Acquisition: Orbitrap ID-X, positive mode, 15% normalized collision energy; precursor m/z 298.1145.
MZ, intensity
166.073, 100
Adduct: [M]+
Formula: C11H16N5O5+
Precursor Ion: C11H16N5O5+
Class: Nucleosides, nucleotides, and analogues / Purine nucleosides
Smiles: Cn1c[n+](C2OC(CO)C(O)C2O)c2[nH]c(N)nc(=O)c21
